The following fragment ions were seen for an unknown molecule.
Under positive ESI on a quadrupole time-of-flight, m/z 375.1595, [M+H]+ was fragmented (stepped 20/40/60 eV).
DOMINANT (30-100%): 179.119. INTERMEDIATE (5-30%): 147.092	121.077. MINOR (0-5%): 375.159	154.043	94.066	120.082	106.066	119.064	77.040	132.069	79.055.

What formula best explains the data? C19H23ClN4O2. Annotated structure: COCCn1cc2c(n1)C(NC(=O)N1Cc3cccc(Cl)c3C1)CCC2.
